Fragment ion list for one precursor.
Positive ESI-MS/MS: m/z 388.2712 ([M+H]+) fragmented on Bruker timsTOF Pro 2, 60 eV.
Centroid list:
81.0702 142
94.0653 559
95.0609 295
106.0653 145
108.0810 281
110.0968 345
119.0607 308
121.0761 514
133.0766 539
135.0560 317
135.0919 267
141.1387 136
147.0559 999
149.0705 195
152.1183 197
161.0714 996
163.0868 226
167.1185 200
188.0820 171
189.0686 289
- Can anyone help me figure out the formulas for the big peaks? 161.0714 C9H9N2O+, 147.0559 C8H7N2O+, 94.0653 C6H8N+
- Molecular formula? C21H33N5O2
- double_bond_equivalents: 8
- Structural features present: amide, lactam, tertiary amine, piperidine, pyrrolidine, imidazole
- Deduced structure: CCCN1C(=O)CCC(C(=O)N2CC3CCN(C)CC3C2)C1c1cncn1C
